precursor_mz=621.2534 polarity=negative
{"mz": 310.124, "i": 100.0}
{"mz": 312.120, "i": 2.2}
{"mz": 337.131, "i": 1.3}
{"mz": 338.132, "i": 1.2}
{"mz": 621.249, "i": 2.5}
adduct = [2M-H]-
neutral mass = 311.1304
formula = C14H21N3O3S
instrument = Bruker timsTOF Pro 2
collision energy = 20 eV
ccs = 243.3
